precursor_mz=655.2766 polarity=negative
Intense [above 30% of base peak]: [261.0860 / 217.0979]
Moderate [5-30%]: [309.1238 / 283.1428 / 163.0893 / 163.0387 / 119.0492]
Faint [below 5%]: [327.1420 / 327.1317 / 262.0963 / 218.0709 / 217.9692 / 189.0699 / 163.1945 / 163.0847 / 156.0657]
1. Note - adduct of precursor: [2M-H]-
2. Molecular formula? C18H20N2O4
3. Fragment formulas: 309.1238 C18H17N2O3-; 217.0979 C12H13N2O2-; 163.0893 C9H11N2O-; 163.0387 C9H7O3-; 119.0492 C8H7O-
4. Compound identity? 3-{[3-(dimethylcarbamoyl)phenyl]carbamoyl}bicyclo[2.2.1]hept-5-ene-2-carboxylic acid
5. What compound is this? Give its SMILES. CN(C)C(=O)c1cccc(NC(=O)C2C3C=CC(C3)C2C(=O)O)c1
6. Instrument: Bruker timsTOF Pro 2
7. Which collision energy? 60 eV
8. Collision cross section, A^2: 246.2
